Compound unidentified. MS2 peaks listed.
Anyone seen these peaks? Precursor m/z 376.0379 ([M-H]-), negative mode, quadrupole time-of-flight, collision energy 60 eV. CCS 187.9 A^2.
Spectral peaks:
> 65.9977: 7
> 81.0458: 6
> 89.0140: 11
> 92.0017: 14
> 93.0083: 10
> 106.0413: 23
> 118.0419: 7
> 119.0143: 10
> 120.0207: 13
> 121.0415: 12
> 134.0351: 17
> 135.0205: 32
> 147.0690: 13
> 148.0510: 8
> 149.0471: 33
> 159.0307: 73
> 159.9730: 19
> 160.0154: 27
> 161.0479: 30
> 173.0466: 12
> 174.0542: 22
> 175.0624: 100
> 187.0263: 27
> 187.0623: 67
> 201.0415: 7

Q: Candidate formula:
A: C16H13Cl2N5O2
Q: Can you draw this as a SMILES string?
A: Cc1noc2ncnc(NC3CCN(c4ccc(Cl)c(Cl)c4)C3=O)c12
